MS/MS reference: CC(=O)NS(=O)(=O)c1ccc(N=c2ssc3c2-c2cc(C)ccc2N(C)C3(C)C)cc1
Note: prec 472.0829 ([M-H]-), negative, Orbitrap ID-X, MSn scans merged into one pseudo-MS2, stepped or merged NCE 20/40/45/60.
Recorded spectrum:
# 5-30%
90.0345,165.9784 [C7H4NS2-],305.0735,351.0977 [C20H19N2S2-],442.0338 [C20H16N3O3S3-]
# 30-100%
57.9754,118.0293,213.0481,243.0950,321.0508,337.0456,472.0808 [C22H22N3O3S3-]
